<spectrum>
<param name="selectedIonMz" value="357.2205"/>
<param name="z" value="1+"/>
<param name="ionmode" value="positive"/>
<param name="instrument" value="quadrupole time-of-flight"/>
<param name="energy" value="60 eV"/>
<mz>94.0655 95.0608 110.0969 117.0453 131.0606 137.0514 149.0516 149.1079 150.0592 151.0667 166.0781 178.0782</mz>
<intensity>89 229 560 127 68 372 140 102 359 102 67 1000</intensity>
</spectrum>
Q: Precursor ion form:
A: [M+H]+
Q: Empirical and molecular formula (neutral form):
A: C19H25FN6
Q: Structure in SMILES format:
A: CN1CCCC(CNc2nc3c(F)cccc3n2C)C1c1ccnn1C
